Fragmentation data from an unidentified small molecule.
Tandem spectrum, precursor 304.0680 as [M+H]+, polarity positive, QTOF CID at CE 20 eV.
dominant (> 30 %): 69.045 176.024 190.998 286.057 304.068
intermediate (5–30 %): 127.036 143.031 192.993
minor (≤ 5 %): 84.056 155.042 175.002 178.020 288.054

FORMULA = C10H11F2N5O2S
SMILES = Cc1cc(S(=O)(=O)NCc2nnn(C)n2)c(F)cc1F
